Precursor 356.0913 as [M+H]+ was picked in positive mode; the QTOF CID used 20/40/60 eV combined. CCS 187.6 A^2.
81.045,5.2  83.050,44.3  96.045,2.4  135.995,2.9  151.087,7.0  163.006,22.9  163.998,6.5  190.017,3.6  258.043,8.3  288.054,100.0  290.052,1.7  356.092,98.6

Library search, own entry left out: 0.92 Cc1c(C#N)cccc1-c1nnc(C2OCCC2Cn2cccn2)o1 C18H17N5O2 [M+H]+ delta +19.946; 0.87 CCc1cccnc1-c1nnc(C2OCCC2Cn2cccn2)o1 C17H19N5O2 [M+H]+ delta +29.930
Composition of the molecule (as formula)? C17H14ClN5O2
Anyone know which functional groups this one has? nitrile, benzene ring, pyrazole, aryl chloride
Name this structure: 2-chloro-5-{5-[(2S,3S)-3-[(1H-pyrazol-1-yl)methyl]oxolan-2-yl]-1,3,4-oxadiazol-2-yl}benzonitrile
Connectivity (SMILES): C1COC(c2nnc(-c3ccc(Cl)c(C#N)c3)o2)C1Cn1cccn1
